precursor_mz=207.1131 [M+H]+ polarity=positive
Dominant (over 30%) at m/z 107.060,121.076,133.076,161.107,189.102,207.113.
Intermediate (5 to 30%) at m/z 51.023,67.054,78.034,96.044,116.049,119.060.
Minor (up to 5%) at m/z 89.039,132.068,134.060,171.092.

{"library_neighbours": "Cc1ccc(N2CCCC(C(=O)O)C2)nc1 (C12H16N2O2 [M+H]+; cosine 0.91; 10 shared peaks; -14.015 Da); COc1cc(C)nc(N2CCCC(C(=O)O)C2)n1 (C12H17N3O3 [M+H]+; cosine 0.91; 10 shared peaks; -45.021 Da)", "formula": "C11H14N2O2", "smiles": "O=C(O)C1CCCN(c2ccccn2)C1", "instrument": "Orbitrap ID-X, MSn scans merged into one pseudo-MS2", "collision_energy": "merged NCE 20/30/40/45/60"}
